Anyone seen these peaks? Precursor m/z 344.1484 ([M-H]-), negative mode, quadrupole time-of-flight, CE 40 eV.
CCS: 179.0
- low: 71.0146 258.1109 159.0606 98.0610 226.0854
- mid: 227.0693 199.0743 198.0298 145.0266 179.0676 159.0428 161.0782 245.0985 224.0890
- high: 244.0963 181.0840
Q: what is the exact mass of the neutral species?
345.1552
Proposed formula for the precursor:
C17H21F3NO3-
Annotate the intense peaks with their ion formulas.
244.0963 C12H13F3NO-, 227.0693 C12H10F3O-, 199.0743 C11H10F3-, 198.0298 C10H5F3O-, 145.0266 C7H4F3-
Give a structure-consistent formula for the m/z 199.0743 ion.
C11H10F3-
Formula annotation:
C17H22F3NO3
functional_groups:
amide, alcohol, benzene ring, trifluoromethyl
Which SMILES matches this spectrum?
CCC(Cc1ccc(C(F)(F)F)cc1)C(=O)NCC1(O)CCOC1
